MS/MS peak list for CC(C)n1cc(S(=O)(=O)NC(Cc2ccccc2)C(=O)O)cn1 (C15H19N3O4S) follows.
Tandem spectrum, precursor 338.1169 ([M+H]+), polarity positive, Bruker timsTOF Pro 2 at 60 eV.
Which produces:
77.039|16(C6H5+)  79.055|5(C6H7+)  83.025|6  91.055|16(C7H7+)  93.071|8(C7H9+)  103.055|60(C8H7+)  118.065|10(C8H8N+)  119.073|8(C8H9N+)  120.081|100(C8H10N+)  130.992|28(C3H3N2O2S+)
